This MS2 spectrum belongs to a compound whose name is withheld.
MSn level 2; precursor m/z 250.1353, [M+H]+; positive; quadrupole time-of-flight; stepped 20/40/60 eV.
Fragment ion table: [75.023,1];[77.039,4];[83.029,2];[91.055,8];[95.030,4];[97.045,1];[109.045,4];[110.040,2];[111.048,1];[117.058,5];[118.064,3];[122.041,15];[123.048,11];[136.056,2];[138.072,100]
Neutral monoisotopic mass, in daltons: 249.1277
Formula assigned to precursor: C13H17FN3O+
Assign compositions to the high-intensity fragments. 138.072 C8H9FN+; 123.048 C7H6FN+; 122.041 C7H5FN+; 95.030 C6H4F+; 91.055 C7H7+
m/z 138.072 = C8H9FN+
Is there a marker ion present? 109.045 = fluorobenzyl, 77.039 = phenyl
Formula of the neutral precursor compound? C13H16FN3O
Compute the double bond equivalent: 7
Can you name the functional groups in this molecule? aniline nitrogen; benzene ring; aryl fluoride
Connectivity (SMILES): CC(C)c1nnc(CN(C)c2ccccc2F)o1
